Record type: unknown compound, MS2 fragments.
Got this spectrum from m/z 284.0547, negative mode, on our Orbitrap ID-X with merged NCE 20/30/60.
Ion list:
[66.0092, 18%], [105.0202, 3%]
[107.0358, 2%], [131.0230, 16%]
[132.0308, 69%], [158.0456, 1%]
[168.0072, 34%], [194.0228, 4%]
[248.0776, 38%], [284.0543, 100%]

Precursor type [M-H]-; M(neutral) = 284.0547 + 1.0073 = 285.0620 Da.
We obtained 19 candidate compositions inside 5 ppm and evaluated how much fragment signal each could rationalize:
C8H8FN7O4 -0.7 ppm, 60%
C9H12N5O4P -2.5 ppm, 79%
C10H12ClN5O3 -3.1 ppm, 99%
C11H7N7O3 +3.3 ppm, 60%
C9H9F2N7S +4.1 ppm, 58%
The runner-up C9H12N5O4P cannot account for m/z 248.0776, which C10H12ClN5O3 explains as C10H10N5O3-.
Consensus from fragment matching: C10H12ClN5O3 (-3.1 ppm error, RDBE 7).
Diagnostic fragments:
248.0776 C10H10N5O3-, loss of hydrogen chloride (ClH)
194.0228 C7H5ClN5-, loss of C3H6O3
168.0072 C5H3ClN5-, loss of C5H8O3
132.0308 C5H2N5-, loss of C5H9ClO3
131.0230 C5HN5-, loss of C5H10ClO3
The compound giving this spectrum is Cladribine, C10H12ClN5O3, SMILES Nc1nc(Cl)nc2c1ncn2C1CC(O)C(CO)O1.
